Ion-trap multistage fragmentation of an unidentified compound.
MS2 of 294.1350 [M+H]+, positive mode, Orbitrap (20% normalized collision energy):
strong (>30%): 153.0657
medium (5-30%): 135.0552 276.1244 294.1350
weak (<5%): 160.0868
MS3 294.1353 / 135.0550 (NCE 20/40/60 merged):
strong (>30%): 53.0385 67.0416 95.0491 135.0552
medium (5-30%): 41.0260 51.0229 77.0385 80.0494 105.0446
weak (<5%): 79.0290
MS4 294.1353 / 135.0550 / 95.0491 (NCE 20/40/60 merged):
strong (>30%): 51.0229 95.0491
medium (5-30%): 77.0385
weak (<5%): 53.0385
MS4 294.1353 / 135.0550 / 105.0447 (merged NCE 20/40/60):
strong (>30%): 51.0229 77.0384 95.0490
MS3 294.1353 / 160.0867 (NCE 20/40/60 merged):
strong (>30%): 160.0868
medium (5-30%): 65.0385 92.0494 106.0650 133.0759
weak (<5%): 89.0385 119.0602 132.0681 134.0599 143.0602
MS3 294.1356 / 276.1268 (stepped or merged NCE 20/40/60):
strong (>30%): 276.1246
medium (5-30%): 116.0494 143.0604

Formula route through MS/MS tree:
C16H16N5O+, minus C9H9N3 gives C7H7N2O+, minus CN2 gives C6H7O+
C16H16N5O+, minus C9H9N3 gives C7H7N2O+, minus CH2O gives C6H5N2+
C16H16N5O+, minus C7H6N2O gives C9H10N3+
1. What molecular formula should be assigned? C16H15N5O
2. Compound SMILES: O=C(Nc1cccc(-c2ccn[nH]2)c1)c1n[nH]c2c1CCC2
